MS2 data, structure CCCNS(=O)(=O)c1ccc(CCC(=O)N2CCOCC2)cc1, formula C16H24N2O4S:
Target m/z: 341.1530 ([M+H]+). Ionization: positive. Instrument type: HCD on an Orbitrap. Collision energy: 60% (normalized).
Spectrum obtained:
```text
70.0284; 20 "C3H4NO+"
70.0648; 21 "C4H8N+"
86.0597; 16 "C4H8NO+"
88.0754; 100 "C4H10NO+"
91.0539; 16 "C7H7+"
105.0696; 18 "C8H9+"
114.0547; 41 "C5H8NO2+"
119.0489; 14
133.0646; 24 "C9H9O+"
148.1119; 24 "C10H14N+"
162.1277; 17 "C11H16N+"
218.1181; 14 "C13H16NO2+"
```
